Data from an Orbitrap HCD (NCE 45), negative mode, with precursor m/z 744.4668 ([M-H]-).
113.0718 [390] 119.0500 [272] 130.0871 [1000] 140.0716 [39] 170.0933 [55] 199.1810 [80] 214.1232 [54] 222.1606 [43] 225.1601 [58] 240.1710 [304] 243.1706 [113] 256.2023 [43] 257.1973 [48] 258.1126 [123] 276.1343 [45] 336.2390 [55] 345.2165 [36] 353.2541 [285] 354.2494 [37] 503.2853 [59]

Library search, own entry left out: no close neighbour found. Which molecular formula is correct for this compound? C38H63N7O8. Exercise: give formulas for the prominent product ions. 258.1126 C15H16NO3-; 243.1706 C12H23N2O3-; 240.1710 C12H22N3O2-; 225.1601 C12H21N2O2-; 199.1810 C11H23N2O-; 130.0871 C6H12NO2-; 119.0500 C8H7O-; 113.0718 C5H9N2O-. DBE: 11. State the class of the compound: Amino acids, peptides, and analogues. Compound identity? Neuromedin N. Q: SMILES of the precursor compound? CCC(C)C(NC(=O)C(Cc1ccc(O)cc1)NC(=O)C1CCCN1C(=O)C(NC(=O)C(N)CCCCN)C(C)CC)C(=O)NC(CC(C)C)C(=O)O.
